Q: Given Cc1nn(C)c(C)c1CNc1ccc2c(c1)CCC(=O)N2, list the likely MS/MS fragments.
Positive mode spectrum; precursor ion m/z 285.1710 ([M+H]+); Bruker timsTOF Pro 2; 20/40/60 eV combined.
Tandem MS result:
68.050/5.5%;82.066/23.4%;94.065/12.8%;96.082/6.7%;108.068/6.5%;111.092/9.1%;116.050/2.8%;123.093/100.0%;143.061/3.7%;175.088/6.2%;283.156/6.6%;285.171/78.5%
CCS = 175.1
